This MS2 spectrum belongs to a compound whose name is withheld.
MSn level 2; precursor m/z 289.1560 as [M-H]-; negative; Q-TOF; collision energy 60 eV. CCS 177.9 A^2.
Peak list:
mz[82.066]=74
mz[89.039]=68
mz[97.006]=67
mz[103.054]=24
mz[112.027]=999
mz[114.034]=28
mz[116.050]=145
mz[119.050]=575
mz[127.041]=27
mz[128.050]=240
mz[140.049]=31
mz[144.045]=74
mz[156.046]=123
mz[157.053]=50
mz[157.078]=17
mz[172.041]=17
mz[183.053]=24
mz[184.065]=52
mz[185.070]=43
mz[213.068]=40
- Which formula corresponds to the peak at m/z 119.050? C8H7O-
- If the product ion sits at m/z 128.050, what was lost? C7H15NO3
- What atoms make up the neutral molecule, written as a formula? C16H22N2O3
- Moieties: amide, benzene ring
- Annotation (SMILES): CNC(=O)C(CC(C)C)NC(=O)c1ccc2c(c1)COC2
